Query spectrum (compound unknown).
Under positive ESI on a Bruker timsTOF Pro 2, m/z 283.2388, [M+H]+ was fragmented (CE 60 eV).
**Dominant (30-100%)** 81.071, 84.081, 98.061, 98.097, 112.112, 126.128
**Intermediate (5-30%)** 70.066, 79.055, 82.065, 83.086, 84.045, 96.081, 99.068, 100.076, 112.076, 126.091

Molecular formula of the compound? C16H30N2O2. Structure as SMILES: COC1CCN(C(=O)N2CCCC2CC(C)(C)C)CC1. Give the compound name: 1-[2-(2,2-dimethylpropyl)pyrrolidine-1-carbonyl]-4-methoxypiperidine.
